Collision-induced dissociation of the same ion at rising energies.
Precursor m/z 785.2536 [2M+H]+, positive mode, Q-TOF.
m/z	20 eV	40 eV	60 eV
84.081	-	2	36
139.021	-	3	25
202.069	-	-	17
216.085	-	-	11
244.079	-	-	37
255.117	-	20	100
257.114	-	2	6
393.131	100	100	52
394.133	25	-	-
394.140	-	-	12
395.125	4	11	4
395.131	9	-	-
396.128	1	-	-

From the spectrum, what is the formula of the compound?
C19H24N2O3S2
Identity:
N-[2-methyl-5-(piperidine-1-sulfonyl)phenyl]-3-(thiophen-3-yl)propanamide
Structure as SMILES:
C1CCCCN1S(=O)(=O)c1ccc(C)c(NC(=O)CCc2ccsc2)c1
